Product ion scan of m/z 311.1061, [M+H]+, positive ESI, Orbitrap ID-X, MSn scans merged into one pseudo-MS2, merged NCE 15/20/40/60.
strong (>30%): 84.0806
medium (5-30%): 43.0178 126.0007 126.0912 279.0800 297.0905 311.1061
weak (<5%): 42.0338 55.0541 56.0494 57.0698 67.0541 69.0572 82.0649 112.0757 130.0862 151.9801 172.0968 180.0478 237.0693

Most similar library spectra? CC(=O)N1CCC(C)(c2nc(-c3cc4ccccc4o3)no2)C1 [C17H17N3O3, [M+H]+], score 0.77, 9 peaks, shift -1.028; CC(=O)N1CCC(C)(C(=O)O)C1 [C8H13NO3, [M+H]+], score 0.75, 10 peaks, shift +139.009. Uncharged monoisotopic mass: 310.0987. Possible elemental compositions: C8H17F3N2O7 (+0.1 ppm), C14H18N2O4S (+0.3 ppm), C7H15F5N6S (-3.5 ppm), C6H18Cl2F2N8 (-3.6 ppm), C11H16F2N2O6 (+3.8 ppm); 29 CHNOPSFCl formulas within 5 ppm. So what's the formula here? C14H18N2O4S. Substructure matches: ester; amide; methoxy; pyrrolidine; thiophene. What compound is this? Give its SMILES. COC(=O)c1csc(NC(=O)C2(C)CCN(C(C)=O)C2)c1.
